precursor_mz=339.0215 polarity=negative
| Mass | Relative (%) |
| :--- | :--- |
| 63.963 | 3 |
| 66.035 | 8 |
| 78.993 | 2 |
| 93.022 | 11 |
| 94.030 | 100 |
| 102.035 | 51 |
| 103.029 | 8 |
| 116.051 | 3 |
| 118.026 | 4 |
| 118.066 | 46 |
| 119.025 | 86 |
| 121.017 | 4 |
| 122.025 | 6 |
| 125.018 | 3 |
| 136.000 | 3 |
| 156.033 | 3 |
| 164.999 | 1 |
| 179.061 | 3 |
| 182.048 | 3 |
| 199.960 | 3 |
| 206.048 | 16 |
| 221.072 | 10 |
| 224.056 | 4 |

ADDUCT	[M-H]-
NEUTRAL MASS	340.0285
FORMULA	C14H13ClN2O4S
SMILES	CS(=O)(=O)c1ccc(CNC(=O)c2ncccc2O)cc1Cl
NAME	N-[(3-chloro-4-methanesulfonylphenyl)methyl]-3-hydroxypyridine-2-carboxamide
INSTRUMENT	Bruker timsTOF Pro 2
COLLISION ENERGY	60 eV
CCS	179.6
